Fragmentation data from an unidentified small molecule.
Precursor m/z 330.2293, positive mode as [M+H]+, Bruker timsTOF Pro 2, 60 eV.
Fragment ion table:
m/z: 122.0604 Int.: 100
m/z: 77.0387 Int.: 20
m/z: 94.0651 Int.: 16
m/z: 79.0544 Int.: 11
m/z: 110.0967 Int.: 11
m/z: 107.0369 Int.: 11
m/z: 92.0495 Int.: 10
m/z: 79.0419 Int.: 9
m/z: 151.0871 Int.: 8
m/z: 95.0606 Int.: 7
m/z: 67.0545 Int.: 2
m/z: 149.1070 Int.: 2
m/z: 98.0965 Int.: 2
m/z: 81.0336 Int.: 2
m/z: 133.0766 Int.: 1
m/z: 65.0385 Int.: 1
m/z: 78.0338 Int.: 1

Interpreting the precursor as [M+H]+ gives M = 330.2293 - 1.0073, i.e. 329.2220 Da.
Accurate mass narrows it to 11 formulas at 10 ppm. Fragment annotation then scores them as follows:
C18H27N5O +1.4 ppm, 100%
C15H28FN5O2 -2.1 ppm, 99%
C16H32N3O2P -3.6 ppm, 99%
C15H31N5OS -8.8 ppm, 99%
Rather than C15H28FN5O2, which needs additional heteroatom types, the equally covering C18H27N5O is selected (+1.4 ppm, RDBE 8).
Explaining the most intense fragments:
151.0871 C8H11N2O+, loss of C10H17N3
122.0604 C7H8NO+, loss of C11H20N4
110.0967 C7H12N+, loss of C11H16N4O
95.0606 C5H7N2+, loss of C13H21N3O
94.0651 C6H8N+, loss of C12H20N4O
92.0495 C6H6N+, loss of C12H22N4O
79.0544 C6H7+, loss of C12H21N5O
79.0419 C5H5N+, loss of C13H23N4O
77.0387 C6H5+, loss of C12H23N5O
Annotation: COc1cccc(CNCC2CCCN(C)C2c2ccnn2C)n1, C18H27N5O
